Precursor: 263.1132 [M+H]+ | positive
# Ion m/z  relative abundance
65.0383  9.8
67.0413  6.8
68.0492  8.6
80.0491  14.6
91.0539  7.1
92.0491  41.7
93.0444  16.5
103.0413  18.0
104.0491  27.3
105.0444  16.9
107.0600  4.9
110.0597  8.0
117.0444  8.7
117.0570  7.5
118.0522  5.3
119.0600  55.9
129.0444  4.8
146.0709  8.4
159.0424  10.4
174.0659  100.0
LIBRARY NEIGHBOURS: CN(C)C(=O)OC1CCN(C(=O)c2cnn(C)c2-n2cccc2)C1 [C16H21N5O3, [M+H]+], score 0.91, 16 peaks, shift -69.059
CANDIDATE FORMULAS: C8H18F3N2O2P (+0.5 ppm), C12H22O2S2 (-0.8 ppm), C12H14N4O3 (-2.5 ppm), C11H18O7 (+2.6 ppm); 9 CHNOPSFCl formulas within 5 ppm
FORMULA: C12H14N4O3
PRECURSOR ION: C12H15N4O3+
FRAGMENTS: 174.0659 C9H8N3O+, 159.0424 C8H5N3O+, 117.0444 C7H5N2+, 93.0444 C5H5N2+, 68.0492 C4H6N+
SMILES: CC(NC(=O)c1cnn(C)c1-n1cccc1)C(=O)O
INSTRUMENT: Orbitrap ID-X
COLLISION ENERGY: NCE 60
